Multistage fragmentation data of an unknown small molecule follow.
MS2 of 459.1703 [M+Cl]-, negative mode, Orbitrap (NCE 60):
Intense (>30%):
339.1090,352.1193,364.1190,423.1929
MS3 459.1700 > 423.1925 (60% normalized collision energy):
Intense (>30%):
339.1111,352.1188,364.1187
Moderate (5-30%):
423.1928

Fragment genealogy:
C25H24ClN6O- -(ClH)-> C25H23N6O-
{"formula": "C25H24N6O", "name": "meta-Hoechst", "smiles": "CN1CCN(c2ccc3nc(-c4ccc5nc(-c6cccc(O)c6)[nH]c5c4)[nH]c3c2)CC1"}
